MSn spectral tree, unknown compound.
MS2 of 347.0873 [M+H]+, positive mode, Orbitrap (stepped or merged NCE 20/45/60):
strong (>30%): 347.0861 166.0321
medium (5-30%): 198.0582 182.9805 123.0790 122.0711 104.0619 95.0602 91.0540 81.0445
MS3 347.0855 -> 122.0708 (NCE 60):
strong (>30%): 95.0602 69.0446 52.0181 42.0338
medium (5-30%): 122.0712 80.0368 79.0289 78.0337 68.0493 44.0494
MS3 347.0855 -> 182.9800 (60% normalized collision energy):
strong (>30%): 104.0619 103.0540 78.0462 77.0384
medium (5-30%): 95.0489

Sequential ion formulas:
C17H19N2O2S2+ -(C10H14NO)-> C7H5NOS2+
Formula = C17H18N2O2S2
Smiles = COC(=O)c1c(NC(=S)NCc2ccccc2)sc2c1CCC2
